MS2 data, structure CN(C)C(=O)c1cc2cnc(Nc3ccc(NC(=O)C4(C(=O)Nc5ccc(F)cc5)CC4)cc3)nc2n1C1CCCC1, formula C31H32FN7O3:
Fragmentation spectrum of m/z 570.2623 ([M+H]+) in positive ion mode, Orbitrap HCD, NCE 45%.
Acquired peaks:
mz	72.0443	120.0444	188.0508	206.0614	252.0882	270.0991	278.0677	297.1464	318.0987	323.1250	346.0936	364.1040	365.2079	391.1511	457.1419	475.1522
Relative	151	71	229	1000	590	214	49	341	190	66	809	604	63	95	174	153
